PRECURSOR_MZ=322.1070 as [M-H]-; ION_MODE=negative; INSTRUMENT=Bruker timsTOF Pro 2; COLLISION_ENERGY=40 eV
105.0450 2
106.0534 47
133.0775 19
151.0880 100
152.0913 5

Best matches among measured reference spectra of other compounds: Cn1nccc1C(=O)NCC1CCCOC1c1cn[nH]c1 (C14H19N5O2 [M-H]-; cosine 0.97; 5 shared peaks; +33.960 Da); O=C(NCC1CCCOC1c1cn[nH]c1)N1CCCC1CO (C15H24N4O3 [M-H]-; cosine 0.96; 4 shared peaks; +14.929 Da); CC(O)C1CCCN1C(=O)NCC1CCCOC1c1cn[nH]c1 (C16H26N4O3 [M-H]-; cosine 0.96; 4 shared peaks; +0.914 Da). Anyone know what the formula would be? C14H18ClN5O2. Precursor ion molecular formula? C14H17ClN5O2-. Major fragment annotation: 151.0880 C8H11N2O-, 133.0775 C8H9N2-, 106.0534 C6H6N2-. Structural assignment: Clc1cn(C)nc1CNC(=O)C1CCCOC1c1cn[nH]c1.
